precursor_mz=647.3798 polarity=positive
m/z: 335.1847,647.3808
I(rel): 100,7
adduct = [2M+Na]+
formula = C18H24N4O
precursor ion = C36H48N8NaO2+
instrument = Bruker timsTOF Pro 2
collision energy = 20/40/60 eV combined
ccs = 267.3
